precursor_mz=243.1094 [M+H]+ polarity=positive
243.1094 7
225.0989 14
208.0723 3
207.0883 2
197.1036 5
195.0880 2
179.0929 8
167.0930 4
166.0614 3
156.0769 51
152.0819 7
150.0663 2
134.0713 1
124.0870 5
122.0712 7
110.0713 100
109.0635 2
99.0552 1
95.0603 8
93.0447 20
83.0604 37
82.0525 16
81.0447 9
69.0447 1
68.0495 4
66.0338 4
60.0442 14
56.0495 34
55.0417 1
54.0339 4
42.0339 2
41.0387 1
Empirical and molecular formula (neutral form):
C9H14N4O4
Assign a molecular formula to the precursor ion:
C9H15N4O4+
Structure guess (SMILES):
NC(CO)C(=O)NC(Cc1cnc[nH]1)C(=O)O
Known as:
Ser-His
MS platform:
Orbitrap ID-X, MSn scans merged into one pseudo-MS2
Energy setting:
stepped or merged NCE 20/30/40/60
